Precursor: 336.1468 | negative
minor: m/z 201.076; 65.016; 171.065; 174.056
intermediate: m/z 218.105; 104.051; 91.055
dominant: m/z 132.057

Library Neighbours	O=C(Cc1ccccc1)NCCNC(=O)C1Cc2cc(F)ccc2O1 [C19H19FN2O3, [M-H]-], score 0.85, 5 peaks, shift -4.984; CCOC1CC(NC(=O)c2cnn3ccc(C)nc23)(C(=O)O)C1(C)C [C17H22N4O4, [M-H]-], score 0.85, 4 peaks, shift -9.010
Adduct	[M-H]-
Neutral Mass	337.1539
Formula	C18H19N5O2
Fragments	218.105 C10H12N5O-, 132.057 C7H6N3-, 104.051 C7H6N-, 91.055 C7H7-
Smiles	Cc1ccn2ncc(C(=O)NCCNC(=O)Cc3ccccc3)c2n1
Instrument	Bruker timsTOF Pro 2
Collision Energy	40 eV
Ccs	179.9
